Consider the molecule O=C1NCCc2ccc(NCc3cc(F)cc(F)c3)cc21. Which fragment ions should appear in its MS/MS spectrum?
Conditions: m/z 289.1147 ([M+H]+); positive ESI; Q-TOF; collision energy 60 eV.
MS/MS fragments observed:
77.039 3
91.055 5
101.020 15
104.050 5
105.058 7 C7H7N+
106.065 3 C7H8N+
107.030 11 C7H4F+
117.058 3 C8H7N+
118.066 10 C8H8N+
119.073 6 C8H9N+
127.036 100 C7H5F2+
134.060 3 C8H8NO+
